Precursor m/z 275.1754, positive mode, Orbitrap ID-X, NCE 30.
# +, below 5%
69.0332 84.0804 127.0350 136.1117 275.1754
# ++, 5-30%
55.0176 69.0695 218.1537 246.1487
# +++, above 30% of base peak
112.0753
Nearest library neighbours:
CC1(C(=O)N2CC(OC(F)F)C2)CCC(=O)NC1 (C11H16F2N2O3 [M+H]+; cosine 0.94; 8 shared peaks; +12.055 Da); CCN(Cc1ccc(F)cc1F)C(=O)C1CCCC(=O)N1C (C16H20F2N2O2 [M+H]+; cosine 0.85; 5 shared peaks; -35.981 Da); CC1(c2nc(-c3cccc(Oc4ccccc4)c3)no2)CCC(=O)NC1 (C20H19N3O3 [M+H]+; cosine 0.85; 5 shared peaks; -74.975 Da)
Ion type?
[M+H]+
Monoisotopic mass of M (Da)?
274.1681
Neutral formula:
C16H22N2O2
Top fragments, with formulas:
246.1487 C15H20NO2+; 112.0753 C6H10NO+; 69.0695 C5H9+
List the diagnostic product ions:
84.0804 = tetrahydropyridinium (piperidine type)
Equivalents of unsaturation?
7
What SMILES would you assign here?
CCc1cc(NC(=O)C2(C)CCC(=O)NC2)ccc1C
